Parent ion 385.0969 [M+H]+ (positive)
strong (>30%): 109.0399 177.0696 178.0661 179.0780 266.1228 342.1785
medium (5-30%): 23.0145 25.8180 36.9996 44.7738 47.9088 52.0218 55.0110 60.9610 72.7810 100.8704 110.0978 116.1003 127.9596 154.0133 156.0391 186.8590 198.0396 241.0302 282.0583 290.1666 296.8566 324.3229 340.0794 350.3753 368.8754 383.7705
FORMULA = C18H16N4O4S
FRAGMENTS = 340.0794 C17H14N3O3S+
SMILES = NC(=O)C1CN(S(=O)(=O)c2cnn(-c3ccccc3)c2)c2ccccc2O1
NAME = 4-[(1-phenyl-1H-pyrazol-4-yl)sulfonyl]-3,4-dihydro-2H-1,4-benzoxazine-2-carboxamide
INSTRUMENT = Bruker timsTOF Pro 2
COLLISION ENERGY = 20 eV
CCS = 195.2
